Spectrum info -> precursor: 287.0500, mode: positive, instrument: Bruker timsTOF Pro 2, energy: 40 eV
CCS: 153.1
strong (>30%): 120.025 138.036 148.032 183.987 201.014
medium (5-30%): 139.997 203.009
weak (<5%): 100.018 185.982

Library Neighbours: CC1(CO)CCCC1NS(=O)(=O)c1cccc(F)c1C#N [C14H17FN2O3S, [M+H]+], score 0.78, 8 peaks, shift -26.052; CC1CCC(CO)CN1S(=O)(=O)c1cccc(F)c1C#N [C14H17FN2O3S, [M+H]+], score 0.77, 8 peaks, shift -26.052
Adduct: [M+H]+
Neutral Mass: 286.0424
Candidate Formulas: C11H11FN2O4S (+1.3 ppm), C13H12ClFO4 (+6.7 ppm), C9H10F4N2O2S (+9.8 ppm); 55 CHNOPSFCl formulas within 10 ppm
Formula: C11H11FN2O4S
Fragments: 201.014 C7H6FN2O2S+; 183.987 C7H3FNO2S+; 139.997 C6H3FNS+; 120.025 C7H3FN+; 100.018 C7H2N+
Smiles: CC(CC(=O)O)NS(=O)(=O)c1cccc(F)c1C#N
Name: (3R)-3-(2-cyano-3-fluorobenzenesulfonamido)butanoic acid
